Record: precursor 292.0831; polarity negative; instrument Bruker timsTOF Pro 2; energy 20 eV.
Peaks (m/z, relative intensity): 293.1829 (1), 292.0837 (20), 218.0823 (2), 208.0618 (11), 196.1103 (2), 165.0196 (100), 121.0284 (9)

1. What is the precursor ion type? [M-H]-
2. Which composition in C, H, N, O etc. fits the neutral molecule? C14H15NO6
3. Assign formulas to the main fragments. 208.0618 C10H10NO4-, 121.0284 C7H5O2-
4. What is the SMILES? O=C(O)CC1CN(C(=O)c2ccc3c(c2)OCO3)CCO1
5. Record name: 2-[4-(1,3-dioxaindane-5-carbonyl)morpholin-2-yl]acetic acid
